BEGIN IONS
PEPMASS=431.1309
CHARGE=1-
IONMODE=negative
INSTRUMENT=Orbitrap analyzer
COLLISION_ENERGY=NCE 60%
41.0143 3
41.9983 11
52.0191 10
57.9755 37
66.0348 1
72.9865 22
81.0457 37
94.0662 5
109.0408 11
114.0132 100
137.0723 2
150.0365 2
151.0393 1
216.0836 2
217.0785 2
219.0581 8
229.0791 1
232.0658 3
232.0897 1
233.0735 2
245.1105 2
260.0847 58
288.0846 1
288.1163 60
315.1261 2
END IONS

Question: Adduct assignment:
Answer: [M-H]-
Question: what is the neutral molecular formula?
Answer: C19H21FN6O3S
Question: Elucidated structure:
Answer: Cc1nnc(NC(=O)CN2CCC3(CC2)NC(=O)N(Cc2ccc(F)cc2)C3=O)s1
